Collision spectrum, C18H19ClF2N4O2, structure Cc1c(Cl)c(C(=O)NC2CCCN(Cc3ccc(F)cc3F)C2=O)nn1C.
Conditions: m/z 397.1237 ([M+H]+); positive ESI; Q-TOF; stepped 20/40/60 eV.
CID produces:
110.0608:2 127.0361:100[C7H5F2+] 156.0331:4 157.0170:58 196.0940:13[C11H12F2N+] 224.0889:6[C12H12F2NO+] 379.1136:34[C18H18ClF2N4O+] 397.1242:51[C18H20ClF2N4O2+]
